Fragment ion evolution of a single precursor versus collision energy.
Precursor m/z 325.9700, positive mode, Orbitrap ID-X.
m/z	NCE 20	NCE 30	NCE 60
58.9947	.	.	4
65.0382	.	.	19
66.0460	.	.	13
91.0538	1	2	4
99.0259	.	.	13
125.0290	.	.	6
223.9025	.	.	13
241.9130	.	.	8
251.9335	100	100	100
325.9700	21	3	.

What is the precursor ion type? [M+H]+
Which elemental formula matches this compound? C9H12INO2S
Suggested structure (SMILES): CCOC(=O)C(C)(C)c1csc(I)n1
